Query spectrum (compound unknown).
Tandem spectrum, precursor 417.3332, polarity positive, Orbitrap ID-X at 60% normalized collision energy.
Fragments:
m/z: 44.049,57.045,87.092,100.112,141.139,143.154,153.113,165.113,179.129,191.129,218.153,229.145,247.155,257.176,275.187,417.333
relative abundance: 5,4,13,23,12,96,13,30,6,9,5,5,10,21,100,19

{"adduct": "[M+H]+", "neutral_mass": "416.3264", "precursor_ion": "C23H41N6O+", "fragments": "275.187 C15H23N4O+; 257.176 C15H21N4+; 165.113 C8H13N4+; 143.154 C8H19N2+; 100.112 C6H14N+", "formula": "C23H40N6O", "rdbe": "7", "groups": "amide, tertiary amine, aniline nitrogen, piperidine, piperazine, pyrimidine", "smiles": "CCCCN1CCN(C(=O)CCC2CCN(c3cc(NCCC)ncn3)CC2)CC1", "name": "1-(4-BUTYLPIPERAZIN-1-YL)-3-{1-[6-(PROPYLAMINO)PYRIMIDIN-4-YL]PIPERIDIN-4-YL}PROPAN-1-ONE"}
